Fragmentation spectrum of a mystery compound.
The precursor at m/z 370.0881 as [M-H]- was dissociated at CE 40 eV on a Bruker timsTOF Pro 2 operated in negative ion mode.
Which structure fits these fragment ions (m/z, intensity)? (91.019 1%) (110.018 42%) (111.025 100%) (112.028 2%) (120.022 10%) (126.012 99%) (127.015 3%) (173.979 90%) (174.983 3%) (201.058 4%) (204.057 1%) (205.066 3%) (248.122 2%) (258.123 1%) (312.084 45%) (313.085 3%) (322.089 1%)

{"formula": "C15H18FN3O5S", "groups": "carboxylic acid; aniline nitrogen; sulfonamide; benzene ring; pyrazole; aryl fluoride", "smiles": "Cc1cc(NS(=O)(=O)c2ccc(OCC(=O)O)c(F)c2)nn1C(C)C"}
